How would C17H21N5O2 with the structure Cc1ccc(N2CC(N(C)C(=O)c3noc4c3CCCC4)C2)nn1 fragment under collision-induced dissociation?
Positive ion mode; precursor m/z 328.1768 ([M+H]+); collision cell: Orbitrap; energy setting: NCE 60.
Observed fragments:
<pre>
122.0708,1000 = C6H8N3+
148.0864,941 = C8H10N3+
95.0599,296 = C5H7N2+
134.0708,179 = C7H8N3+
93.0443,157 = C5H5N2+
163.0861,148 = C9H11N2O+
121.0755,125 = C7H9N2+
161.0706,98 = C9H9N2O+
80.0490,96 = C5H6N+
189.1018,87 = C11H13N2O+
110.0707,78 = C5H8N3+
107.0599,76 = C6H7N2+
94.0520,63 = C5H6N2+
66.0334,62 = C4H4N+
133.0632,62 = C7H7N3+
123.0549,62 = C6H7N2O+
146.0706,59 = C8H8N3+
94.0647,56 = C6H8N+
120.0677,54 = C7H8N2+
67.0538,52
</pre>
